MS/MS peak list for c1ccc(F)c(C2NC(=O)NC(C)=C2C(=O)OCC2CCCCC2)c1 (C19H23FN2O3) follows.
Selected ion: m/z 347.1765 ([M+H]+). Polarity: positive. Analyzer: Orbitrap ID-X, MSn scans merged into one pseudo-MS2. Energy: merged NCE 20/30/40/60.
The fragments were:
- 30-100%: 149.040 / 190.066 / 208.077 / 347.176
- 5-30%: 121.045 / 129.045 / 162.071 / 304.171
